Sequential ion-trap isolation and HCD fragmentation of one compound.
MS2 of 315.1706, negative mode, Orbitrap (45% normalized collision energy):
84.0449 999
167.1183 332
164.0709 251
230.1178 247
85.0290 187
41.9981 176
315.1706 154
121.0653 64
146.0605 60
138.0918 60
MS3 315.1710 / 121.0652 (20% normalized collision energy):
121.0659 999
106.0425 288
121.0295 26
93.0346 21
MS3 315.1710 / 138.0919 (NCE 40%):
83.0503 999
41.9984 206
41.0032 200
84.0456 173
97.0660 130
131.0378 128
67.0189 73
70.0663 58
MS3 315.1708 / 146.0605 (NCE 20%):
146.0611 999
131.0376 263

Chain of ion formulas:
C18H23N2O3-, minus C10H14N2O2 gives C8H9O-
C18H23N2O3-, minus C10H11NO2 gives C8H12NO-
C18H23N2O3-, minus C9H15NO2 gives C9H8NO-
ADDUCT: [M-H]-
FORMULA: C18H24N2O3
SMILES: CCc1ccc(O)c(C(=O)N2CCC(NC(=O)C3CC3)CC2)c1
